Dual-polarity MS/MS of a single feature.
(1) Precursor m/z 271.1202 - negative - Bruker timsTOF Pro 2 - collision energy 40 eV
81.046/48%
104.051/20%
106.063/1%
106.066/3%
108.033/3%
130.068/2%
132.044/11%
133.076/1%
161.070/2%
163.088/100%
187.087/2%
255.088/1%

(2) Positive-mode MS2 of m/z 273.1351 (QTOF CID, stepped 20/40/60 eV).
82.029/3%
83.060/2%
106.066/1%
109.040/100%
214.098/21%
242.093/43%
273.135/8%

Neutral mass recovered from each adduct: 272.1275 from 271.1202 as [M-H]-; 272.1278 from 273.1351 as [M+H]+.
1. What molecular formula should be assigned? C14H16N4O2
2. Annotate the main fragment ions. from the [M-H]- precursor, 163.088 C9H11N2O-, 132.044 C8H6NO-, 106.066 C7H8N-, 104.051 C7H6N-, 81.046 C4H5N2-
3. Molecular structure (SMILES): CNC(=O)Cc1ccc(NC(=O)c2cnn(C)c2)cc1
